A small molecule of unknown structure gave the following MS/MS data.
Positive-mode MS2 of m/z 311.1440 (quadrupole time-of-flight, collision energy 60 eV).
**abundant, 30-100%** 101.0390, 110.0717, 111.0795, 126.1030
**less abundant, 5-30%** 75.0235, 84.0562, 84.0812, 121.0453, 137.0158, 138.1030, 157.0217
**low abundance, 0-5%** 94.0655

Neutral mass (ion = [M+H]+): 311.1440 - 1.0073 = 310.1367 Da.
Searched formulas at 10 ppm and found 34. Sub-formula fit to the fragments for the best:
C15H20ClFN4 +2.2 ppm, 100%
C13H16F2N6O +4.4 ppm, 96%
C16H15FN6 +8.1 ppm, 90%
Note: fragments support C15H20ClFN4 best. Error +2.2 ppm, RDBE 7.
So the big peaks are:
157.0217 C8H7ClF+, loss of C7H14N4
137.0158 C8H6Cl+, loss of C7H15FN4
126.1030 C6H12N3+, loss of C9H9ClFN
121.0453 C8H6F+, loss of C7H15ClN4
111.0795 C5H9N3+, loss of C10H12ClFN
110.0717 C5H8N3+, loss of C10H13ClFN
101.0390 C8H5+, loss of C7H16ClFN4
84.0562 C3H6N3+, loss of C12H15ClFN
75.0235 C6H3+, loss of C9H18ClFN4
Which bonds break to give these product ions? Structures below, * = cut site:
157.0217 *C(C)c1ccc(F)cc1Cl
137.0158 *c1ccc(C(*)C)c(Cl)c1
126.1030 *c1nnc(C(C)C)n1C
121.0453 *c1cc(F)ccc1C(*)C
Solution: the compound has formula C15H20ClFN4 and SMILES c1c(F)ccc(C(C)NCc2nnc(C(C)C)n2C)c1Cl.
